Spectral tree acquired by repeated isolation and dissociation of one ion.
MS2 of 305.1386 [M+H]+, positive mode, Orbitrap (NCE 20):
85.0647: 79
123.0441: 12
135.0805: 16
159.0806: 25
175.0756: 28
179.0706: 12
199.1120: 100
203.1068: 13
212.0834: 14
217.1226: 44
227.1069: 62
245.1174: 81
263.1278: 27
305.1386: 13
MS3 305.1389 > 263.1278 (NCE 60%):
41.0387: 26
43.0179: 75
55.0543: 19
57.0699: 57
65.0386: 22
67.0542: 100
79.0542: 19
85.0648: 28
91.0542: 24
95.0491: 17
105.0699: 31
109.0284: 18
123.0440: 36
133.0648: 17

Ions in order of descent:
C17H21O5+ -(C2H2O)-> C15H19O4+
Formula	C17H20O5
Np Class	Terpenoids / Sesquiterpenoids
Smiles	CC(=O)OC1c2c(C)coc2C(=O)C23OC2CCC(C)C13C
Name	1,10-Epoxydecompositin
